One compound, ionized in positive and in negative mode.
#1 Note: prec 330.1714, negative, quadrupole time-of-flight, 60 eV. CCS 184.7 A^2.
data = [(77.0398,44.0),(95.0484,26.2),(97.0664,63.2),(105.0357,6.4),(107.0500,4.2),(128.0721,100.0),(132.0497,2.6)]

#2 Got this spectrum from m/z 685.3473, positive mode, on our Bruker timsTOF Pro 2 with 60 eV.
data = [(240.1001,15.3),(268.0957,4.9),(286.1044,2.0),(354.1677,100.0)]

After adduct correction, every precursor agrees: 331.1787 from 330.1714 as [M-H]-, 331.1790 from 685.3473 as [2M+Na]+.
FORMULA	C19H25NO4
FRAGMENTS	from the [2M+Na]+ precursor, 354.1677 C19H25NNaO4+; 268.0957 C16H14NO3+; 240.1001 C13H15NNaO2+
SMILES	O=C(O)C1CCCN(C(=O)C(OC2CCCC2)c2ccccc2)C1
